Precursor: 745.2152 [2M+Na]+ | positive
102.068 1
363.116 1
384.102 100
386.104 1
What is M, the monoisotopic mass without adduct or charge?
361.1126
From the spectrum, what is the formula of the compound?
C19H17F2NO4
Substructures:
carboxylic acid; amide; benzene ring; aryl fluoride
Enter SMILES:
C1CC(CNC(=O)c2ccc(C(=O)O)cc2F)C(c2ccc(F)cc2)O1
MS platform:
Bruker timsTOF Pro 2
Collision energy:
40 eV
CCS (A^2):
258.8
